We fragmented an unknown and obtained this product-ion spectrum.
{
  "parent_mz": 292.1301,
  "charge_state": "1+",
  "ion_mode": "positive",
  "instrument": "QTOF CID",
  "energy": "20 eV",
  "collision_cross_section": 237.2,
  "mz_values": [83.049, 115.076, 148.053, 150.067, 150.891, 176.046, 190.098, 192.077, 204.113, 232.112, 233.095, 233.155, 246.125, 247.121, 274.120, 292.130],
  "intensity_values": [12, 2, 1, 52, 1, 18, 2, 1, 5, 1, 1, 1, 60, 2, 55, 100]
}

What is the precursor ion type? [M+H]+. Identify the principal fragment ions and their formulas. 274.120 C14H16N3O3+, 246.125 C13H16N3O2+, 150.067 C7H8N3O+. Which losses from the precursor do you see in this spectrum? H2O (water) to 274.120; CH2O2 (formic acid (or H2O + CO)) to 246.125. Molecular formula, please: C14H17N3O4. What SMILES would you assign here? Cc1noc2ncc(NC(=O)CC(C)(C)CC(=O)O)cc12.
